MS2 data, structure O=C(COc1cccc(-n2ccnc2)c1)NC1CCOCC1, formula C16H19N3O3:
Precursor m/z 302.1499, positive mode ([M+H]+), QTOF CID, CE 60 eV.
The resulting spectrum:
big peaks	132.069
mid-size peaks	104.050; 105.057; 106.052; 116.050; 120.045; 131.061; 160.064; 161.071; 173.071
small peaks	77.039; 78.046; 106.066; 107.050; 134.060; 143.061; 144.068; 145.075
